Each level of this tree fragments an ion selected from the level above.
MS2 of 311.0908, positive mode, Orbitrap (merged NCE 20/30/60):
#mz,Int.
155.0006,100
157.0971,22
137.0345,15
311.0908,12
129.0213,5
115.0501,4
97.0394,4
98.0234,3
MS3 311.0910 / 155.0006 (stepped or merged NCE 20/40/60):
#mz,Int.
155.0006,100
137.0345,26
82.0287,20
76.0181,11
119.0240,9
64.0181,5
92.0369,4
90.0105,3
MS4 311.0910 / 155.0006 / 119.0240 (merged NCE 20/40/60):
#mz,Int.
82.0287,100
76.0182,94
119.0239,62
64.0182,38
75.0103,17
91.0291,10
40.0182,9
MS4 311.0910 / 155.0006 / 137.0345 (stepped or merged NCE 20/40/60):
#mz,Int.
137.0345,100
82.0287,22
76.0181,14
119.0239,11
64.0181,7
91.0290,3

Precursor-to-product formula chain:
C13H16ClN4O3+, minus C7H12N2O2 gives C6H4ClN2O+, minus ClH gives C6H3N2O+
ADDUCT: [M+H]+
FORMULA: C13H15ClN4O3
SMILES: CC(C)N1C(=O)CC(NC(=O)Nc2cncc(Cl)c2)C1=O
